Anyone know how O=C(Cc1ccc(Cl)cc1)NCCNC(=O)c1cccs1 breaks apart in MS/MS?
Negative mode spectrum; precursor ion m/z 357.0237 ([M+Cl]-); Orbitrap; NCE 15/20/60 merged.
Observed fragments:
# LARGE
357.023
# MEDIUM
82.996 [C4H3S-], 321.046 [C15H14ClN2O2S-]
# SMALL
41.998 [CNO-]
